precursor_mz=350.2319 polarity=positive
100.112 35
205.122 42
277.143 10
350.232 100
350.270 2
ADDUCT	[M+H]+
NEUTRAL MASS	349.2253
FORMULA	C20H31NO4
NEUTRAL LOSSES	C4H11N (diethylamine) to 277.143
RDBE	6
SMILES	CCN(CC)CCOC(=O)C1(c2ccc(OC)c(OC)c2)CCCC1
INSTRUMENT	Orbitrap ID-X
COLLISION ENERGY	20% (normalized)
